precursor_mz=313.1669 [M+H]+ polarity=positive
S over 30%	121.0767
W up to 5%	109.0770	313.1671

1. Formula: C17H20N4O2
2. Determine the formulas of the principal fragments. 121.0767 C7H9N2+
3. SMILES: COCCc1ccc2oc(NCc3cnn4c3CCC4)nc2c1
4. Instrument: Bruker timsTOF Pro 2
5. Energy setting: 20 eV
6. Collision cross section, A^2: 177.7
